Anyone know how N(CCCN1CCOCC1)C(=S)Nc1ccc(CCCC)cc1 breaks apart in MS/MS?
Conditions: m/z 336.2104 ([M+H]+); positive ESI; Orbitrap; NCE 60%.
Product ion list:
Strong: 90.037 [C3H8NS+]; 249.142 [C14H21N2S+]
Medium: 58.065 [C3H8N+]; 73.010 [C3H5S+]; 75.026; 128.107 [C7H14NO+]; 175.123; 192.084 [C11H14NS+]
Weak: 46.995 [CH3S+]; 62.006 [CH4NS+]; 71.990 [C2H2NS+]; 100.021 [C4H6NS+]; 100.076 [C5H10NO+]; 106.065 [C7H8N+]; 187.090 [C8H15N2OS+]
